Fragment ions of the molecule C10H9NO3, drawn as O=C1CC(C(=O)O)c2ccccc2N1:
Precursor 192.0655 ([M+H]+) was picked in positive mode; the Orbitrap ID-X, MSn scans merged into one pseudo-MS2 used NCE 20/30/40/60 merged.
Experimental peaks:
51.0229: 0.08
75.0228: 0.15
77.0385: 0.08
91.0541: 0.17
95.0490: 0.08
101.0385: 0.04
118.0650: 0.04
119.0491: 0.07
128.0493: 0.48
146.0600: 1.00
192.0652: 0.04
